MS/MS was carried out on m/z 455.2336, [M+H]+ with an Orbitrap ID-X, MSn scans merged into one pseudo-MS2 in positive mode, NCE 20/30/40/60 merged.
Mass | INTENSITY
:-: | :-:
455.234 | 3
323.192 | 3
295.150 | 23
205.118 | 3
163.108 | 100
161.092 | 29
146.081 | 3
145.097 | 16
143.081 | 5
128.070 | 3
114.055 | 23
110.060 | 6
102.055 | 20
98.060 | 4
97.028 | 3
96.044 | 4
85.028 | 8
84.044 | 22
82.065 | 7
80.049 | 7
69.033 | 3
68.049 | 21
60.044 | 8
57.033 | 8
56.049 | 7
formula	C17H34N4O10
class	Carbohydrates and carbohydrate conjugates
smiles	NCC1OC(OC2C(N)CC(N)C(O)C2OC2OC(CO)C(O)C2O)C(N)C(O)C1O
name	ribostamycin
main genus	Streptomyces
